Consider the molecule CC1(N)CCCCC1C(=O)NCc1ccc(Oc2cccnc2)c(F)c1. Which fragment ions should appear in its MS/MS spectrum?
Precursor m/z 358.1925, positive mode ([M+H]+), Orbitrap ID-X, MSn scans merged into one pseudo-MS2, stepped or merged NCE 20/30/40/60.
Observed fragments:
Large (> 30 %):
51.0229 [C4H3+] 78.0337 [C5H4N+] 202.0663 [C12H9FNO+] 245.0721 [C13H10FN2O2+] 341.1656 [C20H22FN2O2+]
Medium (5–30 %):
55.0542 [C4H7+] 79.0416 [C5H5N+] 97.1011 [C7H13+] 140.1070 [C8H14NO+] 174.0713 [C11H9FN+] 219.0930 [C12H12FN2O+] 358.1919 [C20H25FN3O2+]
